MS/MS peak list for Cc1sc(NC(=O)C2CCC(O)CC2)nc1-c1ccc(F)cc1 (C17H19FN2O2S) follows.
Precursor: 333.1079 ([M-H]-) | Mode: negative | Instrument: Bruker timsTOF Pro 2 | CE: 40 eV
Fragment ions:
(333.110 7%) "C17H18FN2O2S-"
(207.040 5%) "C10H8FN2S-"
(180.028 3%) "C9H7FNS-"
(167.083 100%)
(149.072 4%)
